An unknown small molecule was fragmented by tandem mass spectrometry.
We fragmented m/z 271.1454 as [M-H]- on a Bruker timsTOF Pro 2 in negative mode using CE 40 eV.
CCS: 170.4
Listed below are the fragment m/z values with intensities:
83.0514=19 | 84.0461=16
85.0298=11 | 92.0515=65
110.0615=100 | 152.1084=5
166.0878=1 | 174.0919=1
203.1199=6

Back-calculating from [M-H]-, 271.1454 + 1.0073 yields a neutral mass of 272.1527 Da.
Exam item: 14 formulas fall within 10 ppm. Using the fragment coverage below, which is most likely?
C16H20N2O2 +0.7 ppm, 100%
C9H20N8S -1.8 ppm, 87%
C13H21FN2O3 -3.5 ppm, 97%
C9H17FN8O +6.4 ppm, 100%
Result: C16H20N2O2 (+0.7 ppm, RDBE 8). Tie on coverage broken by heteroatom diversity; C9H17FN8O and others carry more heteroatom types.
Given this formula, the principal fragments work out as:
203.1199 C12H15N2O-, loss of C4H4O
152.1084 C9H14NO-, loss of C7H5NO
110.0615 C6H8NO-, loss of C10H11NO
92.0515 C6H6N-, loss of C10H13NO2
84.0461 C4H6NO-, loss of C12H13NO
83.0514 C5H7O-, loss of C11H12N2O
Fragment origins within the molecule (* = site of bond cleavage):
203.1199 *N1CCC(C(=O)Nc2ccccc2)CC1
152.1084 *C1CCN(C(=O)C2CC2)CC1
92.0515 *Nc1ccccc1
84.0461 *N(*)C(=O)C1CC1
Identified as O=C(Nc1ccccc1)C1CCN(C(=O)C2CC2)CC1 (molecular formula C16H20N2O2).
